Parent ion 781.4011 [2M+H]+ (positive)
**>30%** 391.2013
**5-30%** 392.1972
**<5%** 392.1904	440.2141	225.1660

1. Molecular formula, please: C21H27FN2O4
2. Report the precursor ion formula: C42H55F2N4O8+
3. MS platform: Bruker timsTOF Pro 2
4. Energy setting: 20 eV
5. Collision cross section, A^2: 285.0
